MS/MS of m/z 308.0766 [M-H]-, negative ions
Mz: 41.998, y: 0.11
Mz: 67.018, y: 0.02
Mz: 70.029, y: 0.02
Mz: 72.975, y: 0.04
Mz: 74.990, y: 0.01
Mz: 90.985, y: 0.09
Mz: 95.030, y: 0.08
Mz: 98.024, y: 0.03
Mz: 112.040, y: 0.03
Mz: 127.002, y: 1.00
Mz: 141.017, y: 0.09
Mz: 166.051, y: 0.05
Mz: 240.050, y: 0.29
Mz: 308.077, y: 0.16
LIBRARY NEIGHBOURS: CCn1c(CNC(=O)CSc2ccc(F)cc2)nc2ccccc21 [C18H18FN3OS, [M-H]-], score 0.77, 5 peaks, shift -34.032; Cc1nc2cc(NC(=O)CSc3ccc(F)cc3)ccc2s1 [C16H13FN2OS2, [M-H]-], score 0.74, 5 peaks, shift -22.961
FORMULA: C15H16FNO3S
FRAGMENTS: 240.050 C11H11FNO2S-, 127.002 C6H4FS-, 41.998 CNO-
DIAGNOSTIC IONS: 41.998 = cyanate
SMILES: CC(O)(CNC(=O)CSc1ccc(F)cc1)c1ccco1
INSTRUMENT: Orbitrap ID-X
COLLISION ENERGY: merged NCE 20/30/60
